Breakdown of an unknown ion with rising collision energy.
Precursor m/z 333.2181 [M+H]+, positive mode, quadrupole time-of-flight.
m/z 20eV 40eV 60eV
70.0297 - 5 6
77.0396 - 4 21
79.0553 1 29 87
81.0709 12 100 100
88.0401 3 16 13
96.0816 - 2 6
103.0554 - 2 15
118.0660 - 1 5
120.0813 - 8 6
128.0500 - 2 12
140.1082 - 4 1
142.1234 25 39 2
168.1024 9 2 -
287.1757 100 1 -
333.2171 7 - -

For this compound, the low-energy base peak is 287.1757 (C17H23N2O2+) and the high-energy base peak is 81.0709 (C6H9+).
FRAGMENTS: 287.1757 C17H23N2O2+; 142.1234 C8H16NO+; 128.0500 C9H6N+; 103.0554 C8H7+; 88.0401 C3H6NO2+; 81.0709 C6H9+; 79.0553 C6H7+; 77.0396 C6H5+
FORMULA: C19H28N2O3
SMILES: CCOC(CNC(=O)N1CCOCC2(CCC2)C1)c1ccccc1
NAME: N-(2-ethoxy-2-phenylethyl)-6-oxa-9-azaspiro[3.6]decane-9-carboxamide
